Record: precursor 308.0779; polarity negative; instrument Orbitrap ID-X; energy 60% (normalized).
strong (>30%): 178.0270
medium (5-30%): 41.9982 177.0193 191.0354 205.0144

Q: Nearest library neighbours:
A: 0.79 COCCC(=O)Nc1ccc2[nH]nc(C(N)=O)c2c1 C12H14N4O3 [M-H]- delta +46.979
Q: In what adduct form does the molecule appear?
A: [M-H]-
Q: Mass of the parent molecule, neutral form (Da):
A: 309.0849
Q: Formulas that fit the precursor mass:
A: C10H12ClN9O (-0.5 ppm), C10H20ClN5S2 (+1.0 ppm), C14H15NO7 (+1.1 ppm), C10H19F4NOS2 (+2.5 ppm); 23 CHNOPSFCl formulas within 5 ppm
Q: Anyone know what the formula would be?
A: C14H15NO7
Q: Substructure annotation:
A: carboxylic acid; phenol; methoxy; benzene ring
Q: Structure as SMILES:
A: O(C)c1c(O)c(C)cc2oc(NC(C)C(=O)O)c(O)c(=O)c12
